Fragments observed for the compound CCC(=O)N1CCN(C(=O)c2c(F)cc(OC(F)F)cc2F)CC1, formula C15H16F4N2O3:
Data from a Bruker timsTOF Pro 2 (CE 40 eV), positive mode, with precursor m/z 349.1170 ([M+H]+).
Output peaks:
157.010[33] = C7H3F2O2+
207.007[100]
250.049[14] = C10H8F4NO2+
276.065[4] = C12H10F4NO2+
293.092[6] = C12H13F4N2O2+
